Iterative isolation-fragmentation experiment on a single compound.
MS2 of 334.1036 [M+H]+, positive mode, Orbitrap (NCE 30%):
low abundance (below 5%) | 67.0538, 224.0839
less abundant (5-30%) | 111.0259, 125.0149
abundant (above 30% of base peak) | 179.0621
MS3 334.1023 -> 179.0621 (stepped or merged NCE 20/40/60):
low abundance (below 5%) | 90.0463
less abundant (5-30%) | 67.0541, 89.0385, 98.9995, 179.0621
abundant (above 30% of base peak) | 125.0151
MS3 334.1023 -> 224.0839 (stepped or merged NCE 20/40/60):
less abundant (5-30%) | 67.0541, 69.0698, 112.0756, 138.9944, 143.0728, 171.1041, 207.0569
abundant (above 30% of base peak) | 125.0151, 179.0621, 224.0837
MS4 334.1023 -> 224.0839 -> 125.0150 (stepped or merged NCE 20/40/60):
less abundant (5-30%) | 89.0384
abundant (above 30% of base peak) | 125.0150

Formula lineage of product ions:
C18H21ClNOS+ -(C7H9NOS)-> C11H12Cl+
C18H21ClNOS+ -(C6H6S)-> C12H15ClNO+ -(C5H9NO)-> C7H6Cl+
Give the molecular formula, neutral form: C18H20ClNOS
Candidate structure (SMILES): O=C(NCCc1ccsc1)C1(c2ccc(Cl)cc2)CCCC1
